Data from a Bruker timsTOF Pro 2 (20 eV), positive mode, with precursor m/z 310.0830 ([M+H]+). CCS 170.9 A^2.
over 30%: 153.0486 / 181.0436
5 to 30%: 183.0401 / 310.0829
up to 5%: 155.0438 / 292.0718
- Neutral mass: 309.0747
- Which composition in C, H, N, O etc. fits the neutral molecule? C14H13F2N3OS
- What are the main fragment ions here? 181.0436 C8H9N2OS+, 153.0486 C7H9N2S+
- Connectivity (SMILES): Cc1cc(C)nc(SCC(=O)Nc2ccc(F)c(F)c2)n1
